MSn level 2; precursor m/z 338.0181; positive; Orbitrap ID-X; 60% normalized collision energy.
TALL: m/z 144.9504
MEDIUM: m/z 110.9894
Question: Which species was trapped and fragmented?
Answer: [M+H]+
Question: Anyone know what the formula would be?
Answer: C14H12ClN3OS2
Question: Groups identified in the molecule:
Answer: amide; thiophene; pyrazole; aryl chloride
Question: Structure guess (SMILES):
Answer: O=C(NCC(c1cccs1)n1cccn1)c1ccc(Cl)s1
